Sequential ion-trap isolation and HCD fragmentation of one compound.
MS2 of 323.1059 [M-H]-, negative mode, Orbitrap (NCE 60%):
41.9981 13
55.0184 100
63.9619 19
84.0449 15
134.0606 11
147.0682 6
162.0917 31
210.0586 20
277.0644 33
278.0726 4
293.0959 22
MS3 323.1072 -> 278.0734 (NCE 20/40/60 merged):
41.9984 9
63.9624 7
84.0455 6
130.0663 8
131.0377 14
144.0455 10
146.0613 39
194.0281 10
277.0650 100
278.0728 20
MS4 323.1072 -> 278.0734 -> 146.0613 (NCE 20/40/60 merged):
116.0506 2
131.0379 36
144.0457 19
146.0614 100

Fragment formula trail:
C15H19N2O4S- -(C2H5O)-> C13H14N2O3S-
formula: C15H20N2O4S
smiles: CC1(C(=O)NS(=O)(=O)c2ccc3c(c2)N(C)CCC3)COC1
